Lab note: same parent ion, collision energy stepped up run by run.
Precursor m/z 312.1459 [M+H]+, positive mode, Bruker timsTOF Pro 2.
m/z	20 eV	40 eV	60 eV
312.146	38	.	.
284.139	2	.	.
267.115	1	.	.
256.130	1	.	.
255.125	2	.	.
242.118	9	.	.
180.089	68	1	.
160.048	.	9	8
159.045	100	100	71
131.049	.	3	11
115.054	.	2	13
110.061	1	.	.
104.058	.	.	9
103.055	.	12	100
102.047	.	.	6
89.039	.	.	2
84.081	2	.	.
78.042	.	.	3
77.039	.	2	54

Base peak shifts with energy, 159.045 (C10H7O2+) first, then 103.055 (C8H7+) at the top of the ramp.
Fragment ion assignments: 180.089 C7H10N5O+, 159.045 C10H7O2+, 131.049 C9H7O+, 115.054 C9H7+, 103.055 C8H7+, 77.039 C6H5+. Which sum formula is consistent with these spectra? C16H17N5O2. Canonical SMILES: c1ccc2c(C)c(C(=O)N3CCCC(c4nnn[nH]4)C3)oc2c1.
